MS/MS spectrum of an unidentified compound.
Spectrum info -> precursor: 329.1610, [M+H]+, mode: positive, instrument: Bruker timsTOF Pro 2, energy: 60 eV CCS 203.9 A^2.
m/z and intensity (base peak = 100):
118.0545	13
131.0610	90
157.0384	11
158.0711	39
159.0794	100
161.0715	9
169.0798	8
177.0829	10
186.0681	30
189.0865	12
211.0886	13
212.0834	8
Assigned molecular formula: C17H20N4O3. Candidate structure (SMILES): CNc1ncnc2cc(C(=O)N3CCOC4CCOCC43)ccc12.
